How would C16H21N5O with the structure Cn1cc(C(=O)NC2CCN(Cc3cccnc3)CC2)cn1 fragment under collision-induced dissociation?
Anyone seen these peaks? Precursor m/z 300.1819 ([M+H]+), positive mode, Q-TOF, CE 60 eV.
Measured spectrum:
'65.039','6'(C5H5+) '82.029','5'(C4H4NO+) '82.065','14'(C5H8N+) '92.050','42'(C6H6N+) '94.065','22'(C6H8N+) '109.040','100'(C5H5N2O+)
CCS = 173.2
